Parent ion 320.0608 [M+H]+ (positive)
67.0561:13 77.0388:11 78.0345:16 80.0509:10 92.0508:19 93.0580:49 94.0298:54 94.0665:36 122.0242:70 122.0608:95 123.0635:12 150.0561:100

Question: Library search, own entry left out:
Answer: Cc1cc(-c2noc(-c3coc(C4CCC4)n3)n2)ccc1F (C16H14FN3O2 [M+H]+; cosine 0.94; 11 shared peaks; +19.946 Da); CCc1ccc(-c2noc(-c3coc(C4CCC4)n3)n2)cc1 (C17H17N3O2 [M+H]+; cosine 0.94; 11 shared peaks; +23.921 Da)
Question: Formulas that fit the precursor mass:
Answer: C15H11ClFN3O2 (+3.6 ppm), C7H15ClFN5O4S (+5.6 ppm), C10H11ClF5N3O (+7.7 ppm), C8H8ClF2N9O (+8.4 ppm); 70 CHNOPSFCl formulas within 10 ppm
Question: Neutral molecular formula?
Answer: C15H11ClFN3O2
Question: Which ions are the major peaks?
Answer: 77.0388 C6H5+
Question: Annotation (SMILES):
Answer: Fc1ccc(-c2noc(-c3coc(C4CCC4)n3)n2)c(Cl)c1
Question: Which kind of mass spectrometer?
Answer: Bruker timsTOF Pro 2
Question: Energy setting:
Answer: 60 eV
Question: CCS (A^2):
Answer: 169.9
